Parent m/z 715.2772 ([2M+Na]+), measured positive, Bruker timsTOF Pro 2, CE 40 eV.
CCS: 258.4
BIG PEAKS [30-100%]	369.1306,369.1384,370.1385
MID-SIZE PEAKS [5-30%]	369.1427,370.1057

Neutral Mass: 346.1430
Formula: C20H18N4O2
